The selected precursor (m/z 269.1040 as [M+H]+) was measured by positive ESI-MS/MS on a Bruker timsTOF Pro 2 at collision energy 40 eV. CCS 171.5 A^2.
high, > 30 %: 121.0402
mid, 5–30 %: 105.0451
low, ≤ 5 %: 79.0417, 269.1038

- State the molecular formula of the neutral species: C14H12N4O2
- Assigned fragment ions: 79.0417 C5H5N+
- Does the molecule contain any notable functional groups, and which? pyridine
- Top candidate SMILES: CCc1cc(-c2nc(-c3ccncc3)no2)cc(=O)[nH]1
